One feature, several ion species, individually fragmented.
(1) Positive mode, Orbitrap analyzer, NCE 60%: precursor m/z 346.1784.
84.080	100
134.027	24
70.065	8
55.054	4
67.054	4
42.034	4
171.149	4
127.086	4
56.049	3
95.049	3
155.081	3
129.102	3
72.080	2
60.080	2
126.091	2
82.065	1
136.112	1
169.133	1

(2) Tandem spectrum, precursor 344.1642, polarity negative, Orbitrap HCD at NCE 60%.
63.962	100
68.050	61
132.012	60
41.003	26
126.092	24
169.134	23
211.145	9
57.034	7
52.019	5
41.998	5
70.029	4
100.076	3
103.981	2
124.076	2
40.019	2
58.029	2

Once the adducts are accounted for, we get 345.1711 from 346.1784 as [M+H]+; 345.1715 from 344.1642 as [M-H]-.
Deduce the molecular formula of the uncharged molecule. C15H27N3O4S
Which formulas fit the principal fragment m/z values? from the [M+H]+ precursor, 134.027 C4H8NO2S+; 84.080 C5H10N+; 70.065 C4H8N+; 67.054 C5H7+; 55.054 C4H7+
SMILES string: CC(C)N1C(=O)CN(C(=O)CC2(C)CCS(=O)(=O)N2)CC1(C)C
